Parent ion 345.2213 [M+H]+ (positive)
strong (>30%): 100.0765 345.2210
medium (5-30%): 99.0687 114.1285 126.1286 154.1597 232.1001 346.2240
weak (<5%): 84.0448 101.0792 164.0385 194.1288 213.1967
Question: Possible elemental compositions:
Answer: C17H32N2O3S (+1.9 ppm), C12H27F3N6O2 (-2.1 ppm), C10H29FN8O2S (+6.4 ppm), C9H29ClN10O2 (-6.8 ppm), C12H30F2N6OS (-8.6 ppm); 26 CHNOPSFCl formulas within 10 ppm
Question: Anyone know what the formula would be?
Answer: C17H32N2O3S
Question: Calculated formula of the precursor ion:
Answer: C17H33N2O3S+
Question: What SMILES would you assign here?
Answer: CC1CC(C)CN(CC(C)NC(=O)CS(=O)(=O)C2CCCC2)C1
Question: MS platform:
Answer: Bruker timsTOF Pro 2
Question: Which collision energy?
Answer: 20/40/60 eV combined
Question: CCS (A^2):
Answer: 180.3
